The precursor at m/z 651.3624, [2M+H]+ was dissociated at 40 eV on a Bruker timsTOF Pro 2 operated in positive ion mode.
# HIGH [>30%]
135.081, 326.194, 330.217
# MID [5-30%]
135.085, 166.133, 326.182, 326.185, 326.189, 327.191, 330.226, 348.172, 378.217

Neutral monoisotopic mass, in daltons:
325.1790
Based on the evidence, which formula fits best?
C19H23N3O2
Composition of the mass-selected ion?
C38H47N6O4+
Note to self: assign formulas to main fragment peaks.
326.185 C19H24N3O2+, 166.133 C9H16N3+, 135.081 C9H11O+
SMILES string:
Cc1cc(C2CCCN(C(=O)Cc3ccc4c(c3)CCO4)C2)n[nH]1
